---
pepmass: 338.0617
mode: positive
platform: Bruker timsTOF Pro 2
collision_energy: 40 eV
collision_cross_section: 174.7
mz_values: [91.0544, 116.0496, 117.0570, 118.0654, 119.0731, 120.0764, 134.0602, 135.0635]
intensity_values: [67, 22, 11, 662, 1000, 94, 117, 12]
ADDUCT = [M+H]+
NEUTRAL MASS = 337.0539
PRECURSOR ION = C16H17ClNO3S+
FRAGMENTS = 119.0731 C8H9N+, 118.0654 C8H8N+, 91.0544 C7H7+
DIAGNOSTIC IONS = 91.0544 = benzyl/tropylium
FORMULA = C16H16ClNO3S
GROUPS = methoxy, aniline nitrogen, sulfonamide, benzene ring, aryl chloride
SMILES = COc1cc(C)c(Cl)cc1S(=O)(=O)N1CCc2ccccc21
